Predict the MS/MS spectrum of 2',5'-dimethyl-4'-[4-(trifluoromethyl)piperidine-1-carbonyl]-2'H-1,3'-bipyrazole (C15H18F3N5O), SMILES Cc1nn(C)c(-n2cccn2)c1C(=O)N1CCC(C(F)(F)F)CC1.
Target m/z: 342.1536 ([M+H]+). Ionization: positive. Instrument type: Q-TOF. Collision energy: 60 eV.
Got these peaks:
strong (>30%): 162.0674 [C8H8N3O+] 189.0781 [C9H9N4O+]
medium (5-30%): 81.0461 93.0456 105.0455 108.0564 117.0459 118.0500 119.0525 [C5H7F2N+] 120.0560 [C6H6N3+] 132.0563 134.0721 145.0403 [C8H5N2O+] 148.0513 [C7H6N3O+] 161.0828 174.0543
Collision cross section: 172.2
